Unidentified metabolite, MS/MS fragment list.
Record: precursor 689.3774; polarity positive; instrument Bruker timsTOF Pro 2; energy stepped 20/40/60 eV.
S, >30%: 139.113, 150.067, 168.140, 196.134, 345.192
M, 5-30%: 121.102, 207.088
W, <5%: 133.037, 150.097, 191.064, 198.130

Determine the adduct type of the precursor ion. [2M+H]+. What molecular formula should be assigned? C18H24N4O3. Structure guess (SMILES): O=C(CCC1CCCCC1)NCC(=O)Nc1ccc2[nH]c(=O)[nH]c2c1.
